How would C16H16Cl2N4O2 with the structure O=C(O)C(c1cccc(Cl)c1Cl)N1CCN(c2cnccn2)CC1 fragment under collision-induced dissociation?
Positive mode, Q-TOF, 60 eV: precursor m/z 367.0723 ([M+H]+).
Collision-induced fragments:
174.973 34
149.083 51
136.088 42
135.079 45
123.055 20 C6H7N2O+
122.070 48 C6H8N3+
109.064 100
105.044 42 C6H5N2+
96.057 47 C4H6N3+
83.060 46 C4H7N2+
81.043 43 C4H5N2+
79.029 100 C4H3N2+
Collision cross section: 186.7
